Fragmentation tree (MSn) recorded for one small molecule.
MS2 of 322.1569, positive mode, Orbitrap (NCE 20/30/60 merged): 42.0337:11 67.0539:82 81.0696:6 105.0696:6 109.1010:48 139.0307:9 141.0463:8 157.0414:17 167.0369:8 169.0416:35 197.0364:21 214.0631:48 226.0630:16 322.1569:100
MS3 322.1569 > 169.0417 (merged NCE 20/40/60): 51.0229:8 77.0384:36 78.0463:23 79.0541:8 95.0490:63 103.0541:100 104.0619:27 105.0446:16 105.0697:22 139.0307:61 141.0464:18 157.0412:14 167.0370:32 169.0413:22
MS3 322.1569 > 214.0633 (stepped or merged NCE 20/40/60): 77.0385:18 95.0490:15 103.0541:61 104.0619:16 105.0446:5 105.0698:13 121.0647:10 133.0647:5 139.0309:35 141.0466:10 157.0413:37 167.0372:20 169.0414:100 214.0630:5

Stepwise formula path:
C18H25ClNO2+ -(C9H15NO)-> C9H10ClO+
C18H25ClNO2+ -(C8H12)-> C10H13ClNO2+
{"adduct": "[M+H]+", "formula": "C18H24ClNO2", "smiles": "Cc1cc(OCC(=O)NCCC2=CCCCC2)cc(C)c1Cl", "name": "2-(4-chloro-3,5-dimethylphenoxy)-N-[2-(1-cyclohexen-1-yl)ethyl]acetamide"}
